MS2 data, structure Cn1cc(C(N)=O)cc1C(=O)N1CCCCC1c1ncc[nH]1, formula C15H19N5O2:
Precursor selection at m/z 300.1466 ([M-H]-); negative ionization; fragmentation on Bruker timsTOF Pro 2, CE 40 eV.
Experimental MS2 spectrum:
large (> 30 %)	117.045	123.056	133.075	133.079
medium (5–30 %)	81.046	117.052	118.048	130.056	131.061	166.062	176.084
